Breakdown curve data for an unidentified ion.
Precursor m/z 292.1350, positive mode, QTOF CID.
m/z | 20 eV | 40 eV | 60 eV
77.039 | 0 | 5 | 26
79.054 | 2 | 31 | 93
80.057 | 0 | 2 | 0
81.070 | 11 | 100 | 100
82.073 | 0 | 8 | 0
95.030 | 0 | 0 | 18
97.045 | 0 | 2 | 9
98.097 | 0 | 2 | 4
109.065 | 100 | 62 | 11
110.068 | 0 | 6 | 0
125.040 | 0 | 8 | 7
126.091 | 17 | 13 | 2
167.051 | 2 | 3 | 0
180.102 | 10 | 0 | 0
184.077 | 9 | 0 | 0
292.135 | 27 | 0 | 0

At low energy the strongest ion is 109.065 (C7H9O+), but at high energy 81.070 (C6H9+) outgrows it.
Which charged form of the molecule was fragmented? [M+H-NH3]+
Main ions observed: 126.091 C7H12NO+, 109.065 C7H9O+, 95.030 C6H4F+, 81.070 C6H9+, 79.054 C6H7+, 77.039 C6H5+
Chemical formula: C16H21FN2O3
Which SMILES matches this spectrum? NC(=O)C1CCCCC1NC(=O)CCOc1ccccc1F
